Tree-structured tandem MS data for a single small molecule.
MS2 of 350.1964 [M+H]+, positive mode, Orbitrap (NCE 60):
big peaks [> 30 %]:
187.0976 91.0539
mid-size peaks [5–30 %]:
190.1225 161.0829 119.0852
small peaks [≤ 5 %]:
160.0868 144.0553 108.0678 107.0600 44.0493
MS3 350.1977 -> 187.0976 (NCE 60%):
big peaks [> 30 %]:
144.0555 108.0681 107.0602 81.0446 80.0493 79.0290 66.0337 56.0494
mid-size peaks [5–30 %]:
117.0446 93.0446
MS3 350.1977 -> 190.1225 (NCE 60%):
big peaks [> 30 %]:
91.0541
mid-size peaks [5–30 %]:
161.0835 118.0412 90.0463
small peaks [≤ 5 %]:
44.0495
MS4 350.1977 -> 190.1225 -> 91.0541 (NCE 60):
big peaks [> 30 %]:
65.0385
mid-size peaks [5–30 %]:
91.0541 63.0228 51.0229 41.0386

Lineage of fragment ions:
C20H24N5O+ -(C10H13NO)-> C10H11N4+
C20H24N5O+ -(C8H8N4)-> C12H16NO+ -(C5H9NO)-> C7H7+
Question: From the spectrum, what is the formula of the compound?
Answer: C20H23N5O
Question: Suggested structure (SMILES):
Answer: C(CNc1ccc(-n2cccc2)nn1)NC(=O)C(CC)c1ccccc1
